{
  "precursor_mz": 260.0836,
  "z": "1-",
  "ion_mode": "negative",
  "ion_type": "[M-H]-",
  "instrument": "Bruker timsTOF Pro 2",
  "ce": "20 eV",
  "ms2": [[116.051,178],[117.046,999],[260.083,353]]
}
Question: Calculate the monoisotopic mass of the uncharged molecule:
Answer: 261.0902
Question: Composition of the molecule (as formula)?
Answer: C16H11N3O
Question: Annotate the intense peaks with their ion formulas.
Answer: 117.046 C7H5N2-, 116.051 C8H6N-
Question: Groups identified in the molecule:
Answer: amide; nitrile; benzene ring; indole
Question: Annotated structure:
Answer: N#Cc1ccc(NC(=O)c2c[nH]c3ccccc23)cc1
